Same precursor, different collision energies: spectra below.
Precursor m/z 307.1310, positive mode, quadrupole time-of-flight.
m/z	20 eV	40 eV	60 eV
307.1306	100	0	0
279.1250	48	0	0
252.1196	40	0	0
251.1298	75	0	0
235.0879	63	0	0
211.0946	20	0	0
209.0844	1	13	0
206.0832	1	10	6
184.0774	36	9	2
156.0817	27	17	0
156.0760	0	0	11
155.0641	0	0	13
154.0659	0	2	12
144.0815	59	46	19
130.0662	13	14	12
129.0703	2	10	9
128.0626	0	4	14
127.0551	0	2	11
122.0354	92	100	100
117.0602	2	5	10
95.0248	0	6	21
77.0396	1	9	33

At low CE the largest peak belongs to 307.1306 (C16H15N6O+); by high CE, 122.0354 (C5H4N3O+) is largest.
Note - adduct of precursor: [M+H]+
Candidate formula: C16H14N6O
So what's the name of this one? 5-cyclopropyl-1-phenyl-N-(pyrimidin-5-yl)-1H-1,2,3-triazole-4-carboxamide
SMILES: C1CC1c1c(C(=O)Nc2cncnc2)nnn1-c1ccccc1
